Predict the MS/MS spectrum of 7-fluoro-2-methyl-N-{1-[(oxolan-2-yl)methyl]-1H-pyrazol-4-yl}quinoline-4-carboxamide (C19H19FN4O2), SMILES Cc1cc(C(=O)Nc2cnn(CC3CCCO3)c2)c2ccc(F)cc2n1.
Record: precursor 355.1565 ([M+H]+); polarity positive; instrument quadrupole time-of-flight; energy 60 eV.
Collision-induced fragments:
S over 30%:
161.0638
M 5 to 30%:
133.0452 / 160.0561 / 178.0662
W up to 5%:
146.0405
CCS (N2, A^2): 178.3
